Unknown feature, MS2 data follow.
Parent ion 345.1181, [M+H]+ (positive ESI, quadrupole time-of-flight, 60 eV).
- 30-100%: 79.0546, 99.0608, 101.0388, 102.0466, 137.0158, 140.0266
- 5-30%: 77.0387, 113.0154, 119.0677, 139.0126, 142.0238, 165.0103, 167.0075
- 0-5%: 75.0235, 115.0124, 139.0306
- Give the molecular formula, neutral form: C16H19ClF2N2O2
- What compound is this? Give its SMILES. NC(=O)CC(NC(=O)C1CCC(F)(F)CC1)c1cccc(Cl)c1
